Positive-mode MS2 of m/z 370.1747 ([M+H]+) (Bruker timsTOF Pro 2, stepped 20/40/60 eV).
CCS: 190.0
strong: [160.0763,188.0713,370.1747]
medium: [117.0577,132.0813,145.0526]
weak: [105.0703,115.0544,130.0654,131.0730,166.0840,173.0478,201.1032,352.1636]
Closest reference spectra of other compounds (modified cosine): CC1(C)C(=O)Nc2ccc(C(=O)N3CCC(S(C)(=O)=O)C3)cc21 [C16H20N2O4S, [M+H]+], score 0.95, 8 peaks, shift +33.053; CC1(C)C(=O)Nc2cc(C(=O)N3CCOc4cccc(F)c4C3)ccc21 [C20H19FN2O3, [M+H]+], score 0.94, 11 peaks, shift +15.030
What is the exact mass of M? 369.1664
Suggest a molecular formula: C18H22F3N3O2
Structure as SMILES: CC1(C)C(=O)Nc2cc(C(=O)NCC3CCN(CC(F)(F)F)C3)ccc21
